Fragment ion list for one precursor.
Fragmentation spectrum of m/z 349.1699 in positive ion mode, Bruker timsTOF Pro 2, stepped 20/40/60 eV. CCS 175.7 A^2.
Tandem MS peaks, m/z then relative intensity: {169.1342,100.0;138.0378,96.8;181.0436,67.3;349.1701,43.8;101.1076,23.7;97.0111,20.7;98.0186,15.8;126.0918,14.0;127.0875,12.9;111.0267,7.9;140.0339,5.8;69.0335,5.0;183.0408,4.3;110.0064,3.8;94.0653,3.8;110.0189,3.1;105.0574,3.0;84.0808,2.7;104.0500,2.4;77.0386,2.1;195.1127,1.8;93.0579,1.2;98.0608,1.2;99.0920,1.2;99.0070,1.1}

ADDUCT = [M+H]+
FORMULA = C17H24N4O2S
SMILES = C1CC1c1csc(CNC(=O)N2CCCN(C(=O)C3CC3)CC2)n1
